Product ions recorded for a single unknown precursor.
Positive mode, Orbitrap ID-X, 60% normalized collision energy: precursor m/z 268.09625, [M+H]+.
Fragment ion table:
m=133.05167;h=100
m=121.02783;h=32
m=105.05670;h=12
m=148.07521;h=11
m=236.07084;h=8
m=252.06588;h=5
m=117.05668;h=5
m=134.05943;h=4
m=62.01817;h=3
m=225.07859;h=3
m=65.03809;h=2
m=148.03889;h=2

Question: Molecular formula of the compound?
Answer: C16H13NO3
Question: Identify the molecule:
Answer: 2-(2-amino-3-methoxyphenyl)-4H-1-benzopyran-4-one
Question: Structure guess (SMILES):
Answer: COc1cccc(-c2cc(=O)c3ccccc3o2)c1N
Question: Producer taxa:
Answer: Pestalotiopsis neglecta
